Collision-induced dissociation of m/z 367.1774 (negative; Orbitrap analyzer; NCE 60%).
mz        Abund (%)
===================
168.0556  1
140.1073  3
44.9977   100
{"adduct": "[M+HCOO]-", "neutral_mass": "322.1794", "candidate_formulas": "C19H22N4O (-0.5 ppm), C16H23FN4O2 (-4.1 ppm), C16H28F2O2S (+4.3 ppm); 13 CHNOPSFCl formulas within 5 ppm", "formula": "C19H22N4O", "groups": "amide, nitrile, benzene ring, pyridine, pyrrolidine", "smiles": "CC(C)(C)NC(=O)C1CCN(c2cc(C#N)c3ccccc3n2)C1"}
